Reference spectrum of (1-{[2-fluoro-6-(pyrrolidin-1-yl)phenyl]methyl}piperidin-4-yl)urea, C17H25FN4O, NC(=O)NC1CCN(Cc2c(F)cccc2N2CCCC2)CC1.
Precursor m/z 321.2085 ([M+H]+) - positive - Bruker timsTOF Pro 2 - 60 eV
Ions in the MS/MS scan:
109.045 <1000>; 136.056 <823>; 178.103 <740>; 135.048 <214>; 176.087 <183>
148.056 <120>; 162.072 <88>; 83.030 <79>; 116.051 <63>
Ion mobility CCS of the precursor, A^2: 171.1
